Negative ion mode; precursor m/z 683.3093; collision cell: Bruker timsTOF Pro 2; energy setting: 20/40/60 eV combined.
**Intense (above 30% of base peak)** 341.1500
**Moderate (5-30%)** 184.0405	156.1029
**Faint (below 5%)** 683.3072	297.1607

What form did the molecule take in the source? [2M-H]-. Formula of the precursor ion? C38H43N4O8-. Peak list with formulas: 341.1500 C19H21N2O4-, 184.0405 C11H6NO2-, 156.1029 C8H14NO2-. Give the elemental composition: C19H22N2O4. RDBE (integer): 10. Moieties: carboxylic acid; amide; benzene ring; pyridine; piperidine. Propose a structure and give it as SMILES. C1CCC(CCC(=O)O)CN1C(=O)Cn1ccc(=O)c2ccccc21.
